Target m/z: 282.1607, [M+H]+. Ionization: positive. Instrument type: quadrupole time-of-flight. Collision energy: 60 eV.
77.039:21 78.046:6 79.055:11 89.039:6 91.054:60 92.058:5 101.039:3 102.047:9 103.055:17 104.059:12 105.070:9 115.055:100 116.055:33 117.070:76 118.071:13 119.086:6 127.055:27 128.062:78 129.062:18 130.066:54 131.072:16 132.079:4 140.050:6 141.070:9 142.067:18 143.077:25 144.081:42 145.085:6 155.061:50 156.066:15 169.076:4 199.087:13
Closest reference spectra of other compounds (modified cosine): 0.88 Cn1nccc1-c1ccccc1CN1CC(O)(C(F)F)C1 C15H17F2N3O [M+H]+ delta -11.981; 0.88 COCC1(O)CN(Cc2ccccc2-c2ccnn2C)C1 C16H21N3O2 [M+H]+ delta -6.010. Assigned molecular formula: C17H19N3O. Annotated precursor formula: C17H20N3O+. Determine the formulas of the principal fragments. 155.061 C10H7N2+, 142.067 C10H8N+, 103.055 C8H7+, 91.054 C7H7+, 77.039 C6H5+. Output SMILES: Cc1ccc(-c2cc(C(=O)N3CC4(CC4)C3)n[nH]2)c(C)c1.
